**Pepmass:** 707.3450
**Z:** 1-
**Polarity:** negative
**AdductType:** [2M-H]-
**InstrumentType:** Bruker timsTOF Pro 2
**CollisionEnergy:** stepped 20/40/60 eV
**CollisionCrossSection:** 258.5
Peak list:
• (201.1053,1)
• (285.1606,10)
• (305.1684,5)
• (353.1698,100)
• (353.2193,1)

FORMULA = C18H24F2N2O3
FRAGMENTS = 285.1606 C17H21N2O2-
SMILES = Cc1cc(C(=O)N2CCC(OC(F)F)C2)ccc1NC(=O)CC(C)C
